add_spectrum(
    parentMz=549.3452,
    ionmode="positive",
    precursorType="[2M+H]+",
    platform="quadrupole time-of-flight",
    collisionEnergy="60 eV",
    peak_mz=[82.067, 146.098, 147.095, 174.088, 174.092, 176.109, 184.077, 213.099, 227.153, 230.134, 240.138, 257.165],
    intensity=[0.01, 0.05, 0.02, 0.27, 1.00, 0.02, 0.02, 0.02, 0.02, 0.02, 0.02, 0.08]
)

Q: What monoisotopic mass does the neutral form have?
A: 274.1681
Q: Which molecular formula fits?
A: C16H22N2O2
Q: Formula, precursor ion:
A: C32H45N4O4+
Q: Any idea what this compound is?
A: 1-[3-({[(1-hydroxycyclobutyl)methyl]amino}methyl)phenyl]pyrrolidin-2-one
Q: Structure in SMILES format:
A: O=C1CCCN1c1cccc(CNCC2(O)CCC2)c1
